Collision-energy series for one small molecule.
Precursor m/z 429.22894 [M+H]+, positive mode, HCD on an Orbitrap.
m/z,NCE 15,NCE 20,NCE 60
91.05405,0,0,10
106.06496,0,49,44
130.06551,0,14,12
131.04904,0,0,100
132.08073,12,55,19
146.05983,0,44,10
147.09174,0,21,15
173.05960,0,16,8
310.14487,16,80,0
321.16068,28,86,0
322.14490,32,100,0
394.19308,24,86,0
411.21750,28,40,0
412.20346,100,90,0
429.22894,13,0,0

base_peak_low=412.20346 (C26H26N3O2+); base_peak_high=131.04904 (C9H7O+)
1. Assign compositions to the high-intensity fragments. 412.20346 C26H26N3O2+; 411.21750 C26H27N4O+; 394.19308 C26H24N3O+; 321.16068 C20H21N2O2+; 173.05960 C11H9O2+; 147.09174 C9H11N2+; 146.05983 C9H8NO+; 132.08073 C9H10N+
2. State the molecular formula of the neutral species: C26H28N4O2
3. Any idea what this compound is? CORIN
4. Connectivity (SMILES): Nc1ccccc1NC(=O)c1ccc(CCCC(=O)Nc2ccc(C3CC3N)cc2)cc1
